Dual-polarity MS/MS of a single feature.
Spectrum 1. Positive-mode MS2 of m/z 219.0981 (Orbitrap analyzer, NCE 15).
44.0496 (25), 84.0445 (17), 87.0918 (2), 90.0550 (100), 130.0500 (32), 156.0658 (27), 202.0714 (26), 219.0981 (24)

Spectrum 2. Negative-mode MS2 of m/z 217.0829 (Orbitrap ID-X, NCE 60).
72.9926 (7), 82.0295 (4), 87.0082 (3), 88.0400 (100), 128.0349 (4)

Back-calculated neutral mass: 218.0908 from 219.0981 as [M+H]+; 218.0902 from 217.0829 as [M-H]-.
Question: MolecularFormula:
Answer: C8H14N2O5
Question: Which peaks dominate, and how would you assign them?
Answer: from the [M-H]- precursor, 128.0349 C5H6NO3-, 88.0400 C3H6NO2-, 87.0082 C3H3O3-, 82.0295 C4H4NO-
Question: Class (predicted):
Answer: Amino acids, peptides, and analogues
Question: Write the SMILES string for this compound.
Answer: CC(NC(=O)CCC(N)C(=O)O)C(=O)O
Question: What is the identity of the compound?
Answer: Gamma-Glutamylalanine
